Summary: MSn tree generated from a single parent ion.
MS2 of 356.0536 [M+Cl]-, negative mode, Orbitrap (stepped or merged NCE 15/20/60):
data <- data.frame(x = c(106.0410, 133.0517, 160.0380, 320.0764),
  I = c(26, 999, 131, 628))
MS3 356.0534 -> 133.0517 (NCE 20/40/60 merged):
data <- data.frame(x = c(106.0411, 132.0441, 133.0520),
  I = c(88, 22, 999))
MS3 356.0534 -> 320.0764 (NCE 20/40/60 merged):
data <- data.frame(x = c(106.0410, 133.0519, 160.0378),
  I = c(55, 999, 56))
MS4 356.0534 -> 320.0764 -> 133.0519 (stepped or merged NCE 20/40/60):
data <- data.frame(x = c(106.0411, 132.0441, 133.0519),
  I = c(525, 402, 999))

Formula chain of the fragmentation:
C14H10ClF3N5O- -(C8H5ClF3NO)-> C6H5N4-
C14H10ClF3N5O- -(ClH)-> C14H9F3N5O- -(C8H4F3NO)-> C6H5N4-
Question: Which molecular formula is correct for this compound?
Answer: C14H10F3N5O
Question: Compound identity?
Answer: 3-{[1,2,4]TRIAZOLO[1,5-A]PYRIDIN-8-YL}-1-[3-(TRIFLUOROMETHYL)PHENYL]UREA
Question: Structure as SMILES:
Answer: c1c(NC(=O)Nc2cccn3ncnc23)cccc1C(F)(F)F
